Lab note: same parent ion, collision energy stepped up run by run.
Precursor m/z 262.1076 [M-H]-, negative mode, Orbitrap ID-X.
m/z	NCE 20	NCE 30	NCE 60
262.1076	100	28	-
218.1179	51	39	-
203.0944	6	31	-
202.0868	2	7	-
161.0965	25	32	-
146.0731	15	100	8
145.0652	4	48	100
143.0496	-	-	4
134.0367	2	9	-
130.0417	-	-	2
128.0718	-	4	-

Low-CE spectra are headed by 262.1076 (C14H16NO4-); high-CE spectra are headed by 145.0652 (C10H9O-).
Fragments: 218.1179 C13H16NO2-; 203.0944 C12H13NO2-; 161.0965 C11H13O-; 146.0731 C10H10O-; 145.0652 C10H9O-
Formula: C14H17NO4
Smiles: COc1ccc(C2C(C(=O)O)CCC(=O)N2C)cc1
